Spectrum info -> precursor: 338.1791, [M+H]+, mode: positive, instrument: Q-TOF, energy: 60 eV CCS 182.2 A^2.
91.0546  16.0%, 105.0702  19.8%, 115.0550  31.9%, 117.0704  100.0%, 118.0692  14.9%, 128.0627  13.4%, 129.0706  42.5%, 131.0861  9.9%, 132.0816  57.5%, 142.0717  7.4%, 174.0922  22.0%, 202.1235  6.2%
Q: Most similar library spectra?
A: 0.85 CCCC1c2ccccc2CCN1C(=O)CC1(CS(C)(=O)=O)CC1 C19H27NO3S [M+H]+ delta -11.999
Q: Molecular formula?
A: C18H27NO3S
Q: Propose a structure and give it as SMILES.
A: CC(C)(C)S(=O)(=O)CC(=O)N1CCc2ccccc2C1CCC
Q: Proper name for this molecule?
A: 2-(2-methylpropane-2-sulfonyl)-1-(1-propyl-1,2,3,4-tetrahydroisoquinolin-2-yl)ethan-1-one
